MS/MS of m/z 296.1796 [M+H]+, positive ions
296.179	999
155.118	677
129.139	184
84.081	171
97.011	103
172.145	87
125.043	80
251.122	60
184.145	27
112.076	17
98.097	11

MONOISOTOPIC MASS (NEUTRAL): 295.1718. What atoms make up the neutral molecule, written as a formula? C15H25N3OS. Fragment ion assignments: 155.118 C8H15N2O+, 129.139 C7H17N2+, 84.081 C5H10N+. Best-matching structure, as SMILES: CC(CNC(=O)N1CCC(CN(C)C)C1)c1cccs1. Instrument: Bruker timsTOF Pro 2. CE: stepped 20/40/60 eV. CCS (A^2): 164.7.
